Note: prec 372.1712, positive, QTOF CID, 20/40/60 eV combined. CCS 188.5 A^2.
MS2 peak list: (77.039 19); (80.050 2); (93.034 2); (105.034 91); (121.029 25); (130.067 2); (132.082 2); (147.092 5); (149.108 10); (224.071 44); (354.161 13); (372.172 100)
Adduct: [M+H]+
Neutral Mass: 371.1634
Precursor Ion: C23H22N3O2+
Fragments: 354.161 C23H20N3O+, 224.071 C14H10NO2+, 149.108 C9H13N2+, 147.092 C9H11N2+, 105.034 C7H5O+, 77.039 C6H5+
Diagnostic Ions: 105.034 = benzoyl, 77.039 = phenyl
Formula: C23H21N3O2
Rdbe: 15
Smiles: O=C(Nc1ccc(C(=O)N2CCCC2c2cccnc2)cc1)c1ccccc1
